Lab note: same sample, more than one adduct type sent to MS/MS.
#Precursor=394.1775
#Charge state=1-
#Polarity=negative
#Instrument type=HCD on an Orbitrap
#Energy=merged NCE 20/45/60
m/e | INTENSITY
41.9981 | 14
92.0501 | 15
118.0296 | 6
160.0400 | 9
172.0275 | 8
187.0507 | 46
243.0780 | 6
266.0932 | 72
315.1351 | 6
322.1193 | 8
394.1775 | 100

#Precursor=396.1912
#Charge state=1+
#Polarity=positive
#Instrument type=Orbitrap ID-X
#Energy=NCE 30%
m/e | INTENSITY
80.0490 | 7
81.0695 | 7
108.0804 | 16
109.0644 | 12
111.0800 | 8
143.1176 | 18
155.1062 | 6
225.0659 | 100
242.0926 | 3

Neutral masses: 395.1848 from 394.1775 as [M-H]-; 395.1839 from 396.1912 as [M+H]+.
Q: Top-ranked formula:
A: C22H25N3O4
Q: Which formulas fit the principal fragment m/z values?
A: from the [M+H]+ precursor, 225.0659 C13H9N2O2+, 111.0800 C7H11O+, 109.0644 C7H9O+, 108.0804 C7H10N+, 81.0695 C6H9+
Q: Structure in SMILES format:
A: CCOC1CC(NC(=O)c2cccc(NC(=O)c3cccnc3)c2)C12CCCO2
